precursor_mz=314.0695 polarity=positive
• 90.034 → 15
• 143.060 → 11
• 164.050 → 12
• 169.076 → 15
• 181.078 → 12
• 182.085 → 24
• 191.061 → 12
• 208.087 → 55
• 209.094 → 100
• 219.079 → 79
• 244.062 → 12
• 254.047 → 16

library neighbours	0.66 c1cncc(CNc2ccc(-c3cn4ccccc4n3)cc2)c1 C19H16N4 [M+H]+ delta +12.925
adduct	[M+H]+
neutral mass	313.0618
formula	C16H12ClN3O2
fragments	254.047 C14H9ClN3+, 208.087 C13H10N3+, 191.061 C13H7N2+, 90.034 C6H4N+
rdbe	12
smiles	c1ccc2nc(-c3ccc(Cl)cc3NC(C)=O)c(O)nc2c1
name	N-[5-chloro-2-(3-hydroxyquinoxalin-2-yl)phenyl]acetamide
instrument	Bruker timsTOF Pro 2
collision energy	60 eV
ccs	167.5
